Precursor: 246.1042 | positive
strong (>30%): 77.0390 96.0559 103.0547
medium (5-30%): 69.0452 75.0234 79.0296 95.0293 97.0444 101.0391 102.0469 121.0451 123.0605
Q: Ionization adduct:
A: [M+H]+
Q: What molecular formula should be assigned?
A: C13H12FN3O
Q: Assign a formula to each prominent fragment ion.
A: 123.0605 C8H8F+, 103.0547 C8H7+, 96.0559 C4H6N3+, 79.0296 C4H3N2+, 77.0390 C6H5+
Q: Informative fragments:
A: 77.0390 = phenyl
Q: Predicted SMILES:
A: CC(C(=O)Nc1cnccn1)c1cccc(F)c1
Q: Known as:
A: 2-(3-fluorophenyl)-N-(pyrazin-2-yl)propanamide
Q: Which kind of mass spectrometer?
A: Bruker timsTOF Pro 2
Q: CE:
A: 60 eV
Q: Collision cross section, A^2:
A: 160.8
